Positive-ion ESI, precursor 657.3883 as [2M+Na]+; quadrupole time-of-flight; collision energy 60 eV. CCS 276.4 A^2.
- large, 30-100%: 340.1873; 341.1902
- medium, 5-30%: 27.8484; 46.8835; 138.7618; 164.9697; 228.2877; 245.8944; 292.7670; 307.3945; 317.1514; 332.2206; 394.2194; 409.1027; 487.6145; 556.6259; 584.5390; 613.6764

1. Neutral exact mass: 317.1991
2. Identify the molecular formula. C19H27NO3
3. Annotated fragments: 340.1873 C19H27NNaO3+
